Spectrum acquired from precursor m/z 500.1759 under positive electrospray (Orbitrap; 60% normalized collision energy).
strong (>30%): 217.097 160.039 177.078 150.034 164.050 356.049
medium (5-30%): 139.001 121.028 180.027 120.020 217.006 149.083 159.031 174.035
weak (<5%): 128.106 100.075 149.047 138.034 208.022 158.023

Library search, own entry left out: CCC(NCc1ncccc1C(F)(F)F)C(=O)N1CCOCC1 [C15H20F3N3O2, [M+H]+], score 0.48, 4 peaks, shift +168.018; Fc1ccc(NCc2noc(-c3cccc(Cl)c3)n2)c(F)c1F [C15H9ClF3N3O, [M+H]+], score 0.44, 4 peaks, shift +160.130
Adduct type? [M+H]+
Candidate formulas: C24H26FN5O4S (-0.7 ppm), C23H31Cl2F4NO2 (+3.7 ppm), C13H27F5N9O2PS (+4.0 ppm); 173 CHNOPSFCl formulas within 5 ppm
Predicted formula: C24H26FN5O4S
Major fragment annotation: 217.006 C10H5N2O2S+, 138.034 C7H5FNO+, 128.106 C7H14NO+, 121.028 C7H5O2+, 100.075 C5H10NO+
Which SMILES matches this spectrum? O=C(NCCCN1CCOCC1)c1ccc(OCc2nnc(C(=O)Nc3ccccc3F)s2)cc1
Best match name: N-(2-FLUOROPHENYL)-5-[(4-{[3-(MORPHOLIN-4-YL)PROPYL]CARBAMOYL}PHENOXY)METHYL]-1,3,4-THIADIAZOLE-2-CARBOXAMIDE
